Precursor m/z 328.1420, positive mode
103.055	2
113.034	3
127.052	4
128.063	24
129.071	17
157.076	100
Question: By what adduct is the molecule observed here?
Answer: [M+H]+
Question: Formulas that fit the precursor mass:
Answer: C16H17N5O3 (+4.8 ppm), C13H21ClF3N3O (+6.7 ppm), C13H23F2NO4S (+9.6 ppm), C8H16F3N9O2 (-9.7 ppm); 41 CHNOPSFCl formulas within 10 ppm
Question: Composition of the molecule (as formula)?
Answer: C16H17N5O3
Question: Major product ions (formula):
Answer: 157.076 C10H9N2+
Question: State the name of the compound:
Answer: 2-(2,5-dioxoimidazolidin-1-yl)-N-methyl-N-[(5-phenyl-1H-pyrazol-3-yl)methyl]acetamide
Question: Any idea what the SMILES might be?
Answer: CN(Cc1cc(-c2ccccc2)[nH]n1)C(=O)CN1C(=O)CNC1=O
Question: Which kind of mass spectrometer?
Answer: Bruker timsTOF Pro 2
Question: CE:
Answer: 40 eV
Question: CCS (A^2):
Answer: 179.2
